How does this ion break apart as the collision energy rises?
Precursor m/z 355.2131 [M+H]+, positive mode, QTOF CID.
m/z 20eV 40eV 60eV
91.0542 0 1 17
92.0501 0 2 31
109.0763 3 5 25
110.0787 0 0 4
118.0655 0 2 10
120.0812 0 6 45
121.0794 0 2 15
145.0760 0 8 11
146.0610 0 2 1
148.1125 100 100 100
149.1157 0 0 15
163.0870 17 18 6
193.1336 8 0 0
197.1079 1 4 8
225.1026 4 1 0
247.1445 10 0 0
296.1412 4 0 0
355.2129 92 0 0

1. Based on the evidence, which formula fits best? C20H26N4O2
2. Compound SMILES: CCN(C)C(C(=O)NCCC(=O)Nc1cccc(C)n1)c1ccccc1
